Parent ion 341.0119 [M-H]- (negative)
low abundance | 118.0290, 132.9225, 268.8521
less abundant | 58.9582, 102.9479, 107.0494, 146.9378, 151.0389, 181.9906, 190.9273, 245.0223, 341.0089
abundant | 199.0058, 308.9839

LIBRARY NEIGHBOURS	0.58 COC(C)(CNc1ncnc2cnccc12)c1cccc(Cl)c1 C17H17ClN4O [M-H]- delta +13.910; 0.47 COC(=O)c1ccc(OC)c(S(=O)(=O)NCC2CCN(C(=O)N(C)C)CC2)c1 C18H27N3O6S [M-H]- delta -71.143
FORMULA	C12H11ClN4O4S
RDBE	9
GROUPS	ester; methoxy; sulfonamide; benzene ring; aryl chloride
SMILES	COC(=O)c1ccccc1S(=O)(=O)NNc1ccc(Cl)nn1
INSTRUMENT	Orbitrap ID-X
COLLISION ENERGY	stepped or merged NCE 15/20/60
